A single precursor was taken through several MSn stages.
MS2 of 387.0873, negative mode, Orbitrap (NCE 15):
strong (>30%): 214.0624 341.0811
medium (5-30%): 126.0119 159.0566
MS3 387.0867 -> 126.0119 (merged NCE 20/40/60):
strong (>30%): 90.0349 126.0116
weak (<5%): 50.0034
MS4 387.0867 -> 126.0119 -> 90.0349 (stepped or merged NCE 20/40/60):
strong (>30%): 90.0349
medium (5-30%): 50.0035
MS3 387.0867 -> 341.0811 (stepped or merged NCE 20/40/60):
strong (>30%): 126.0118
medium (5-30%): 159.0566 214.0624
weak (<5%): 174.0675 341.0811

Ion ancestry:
C18H16ClN4O4- -(C12H11N3O4)-> C6H5ClN- -(ClH)-> C6H4N-
C18H16ClN4O4- -(CH2O2)-> C17H14ClN4O2-
1. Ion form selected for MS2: [M+HCOO]-
2. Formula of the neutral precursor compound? C17H15ClN4O2
3. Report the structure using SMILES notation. Cn1nc(CNC(=O)Nc2ccccc2Cl)c2ccccc2c1=O
